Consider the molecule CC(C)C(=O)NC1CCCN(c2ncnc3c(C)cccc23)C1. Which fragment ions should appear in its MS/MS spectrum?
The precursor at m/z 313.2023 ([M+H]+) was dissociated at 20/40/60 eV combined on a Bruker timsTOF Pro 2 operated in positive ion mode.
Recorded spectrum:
major: 313.2030 / 154.1235 | moderate: 84.0811 / 226.1344 / 172.0877 / 160.0876 / 143.0613 / 198.1033
Ion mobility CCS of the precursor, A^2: 176.0
